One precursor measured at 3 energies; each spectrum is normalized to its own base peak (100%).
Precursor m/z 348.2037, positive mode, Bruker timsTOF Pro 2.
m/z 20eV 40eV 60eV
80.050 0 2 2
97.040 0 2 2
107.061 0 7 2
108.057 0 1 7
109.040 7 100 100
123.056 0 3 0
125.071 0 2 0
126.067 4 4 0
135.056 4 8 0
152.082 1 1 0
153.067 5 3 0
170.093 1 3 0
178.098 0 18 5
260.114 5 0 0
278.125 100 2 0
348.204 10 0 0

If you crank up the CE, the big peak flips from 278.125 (C12H16N5O3+) to 109.040 (C5H5N2O+).
ADDUCT	[M+H]+
FRAGMENTS	278.125 C12H16N5O3+, 178.098 C9H12N3O+, 109.040 C5H5N2O+
FORMULA	C17H25N5O3
SMILES	C1OCC(Oc2cn[nH]c2)C1NC(=O)c1cc(C)nn1C(CC)CC
